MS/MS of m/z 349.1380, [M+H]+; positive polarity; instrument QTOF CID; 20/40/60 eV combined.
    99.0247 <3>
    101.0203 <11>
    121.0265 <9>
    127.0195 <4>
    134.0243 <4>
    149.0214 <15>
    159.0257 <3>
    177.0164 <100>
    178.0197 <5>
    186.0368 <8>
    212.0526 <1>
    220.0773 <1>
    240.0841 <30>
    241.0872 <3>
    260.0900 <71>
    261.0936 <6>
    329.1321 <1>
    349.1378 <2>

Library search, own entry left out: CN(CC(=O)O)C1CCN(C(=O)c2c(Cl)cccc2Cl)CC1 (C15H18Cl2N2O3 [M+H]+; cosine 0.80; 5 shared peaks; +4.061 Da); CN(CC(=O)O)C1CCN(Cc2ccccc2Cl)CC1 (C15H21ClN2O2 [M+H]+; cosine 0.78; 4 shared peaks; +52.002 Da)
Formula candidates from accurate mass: C15H19F3N2O4 (+3.0 ppm), C13H21F5N2OS (+3.6 ppm), C11H18F2N8OS (+4.3 ppm), C12H23F3N2O4S (-6.7 ppm); 85 CHNOPSFCl formulas within 10 ppm
Deduce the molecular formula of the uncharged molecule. C15H19F3N2O4
Which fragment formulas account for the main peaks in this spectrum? 260.0900 C12H13F3NO2+; 177.0164 C7H4F3O2+; 149.0214 C6H4F3O+
Identify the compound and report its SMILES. N1(C(=O)c2cc(C)oc2C(F)(F)F)CCCC(OC(=O)N(C)C)C1
